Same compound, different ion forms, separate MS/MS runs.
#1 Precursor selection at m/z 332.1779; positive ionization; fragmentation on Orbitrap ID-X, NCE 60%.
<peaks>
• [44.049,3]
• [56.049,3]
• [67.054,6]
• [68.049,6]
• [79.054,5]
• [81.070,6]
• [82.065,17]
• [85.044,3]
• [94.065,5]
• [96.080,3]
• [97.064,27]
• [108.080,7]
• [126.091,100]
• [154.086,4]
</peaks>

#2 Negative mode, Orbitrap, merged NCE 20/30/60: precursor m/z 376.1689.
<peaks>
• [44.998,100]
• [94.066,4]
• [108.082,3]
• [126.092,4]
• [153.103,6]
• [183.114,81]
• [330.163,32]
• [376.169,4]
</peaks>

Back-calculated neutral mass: 331.1706 from 332.1779 as [M+H]+, 331.1707 from 376.1689 as [M+HCOO]-.
formula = C15H23F2N3O3
fragments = from the [M+H]+ precursor, 126.091 C7H12NO+; 108.080 C7H10N+; 97.064 C6H9O+; 82.065 C5H8N+; 67.054 C5H7+
name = rac-(3aR,7aR)-N2-(3,3-difluorocyclopentyl)-N7a-methyl-octahydropyrano[3,4-c]pyrrole-2,7a-dicarboxamide
smiles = CNC(=O)C12CCOCC1CN(C(=O)NC1CCC(F)(F)C1)C2
